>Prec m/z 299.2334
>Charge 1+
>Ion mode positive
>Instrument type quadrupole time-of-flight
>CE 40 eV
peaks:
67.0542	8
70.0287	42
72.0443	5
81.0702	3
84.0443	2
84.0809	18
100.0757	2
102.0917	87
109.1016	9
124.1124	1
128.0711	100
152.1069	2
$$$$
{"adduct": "[M+H]+", "precursor_ion": "C16H31N2O3+", "formula": "C16H30N2O3", "smiles": "CCOC(CCNC(=O)N1CCOC(C)C1)C1CCCC1"}
